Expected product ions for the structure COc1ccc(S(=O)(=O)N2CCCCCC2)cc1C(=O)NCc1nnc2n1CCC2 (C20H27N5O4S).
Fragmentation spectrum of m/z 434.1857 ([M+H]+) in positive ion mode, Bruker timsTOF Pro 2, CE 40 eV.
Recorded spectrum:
strong (>30%): 151.0395 199.0065 [C8H7O4S+] 296.0956 [C14H18NO4S+]
medium (5-30%): 122.0715 [C6H8N3+] 135.0446 [C8H7O2+] 434.1854 [C20H28N5O4S+]
Collision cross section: 216.0
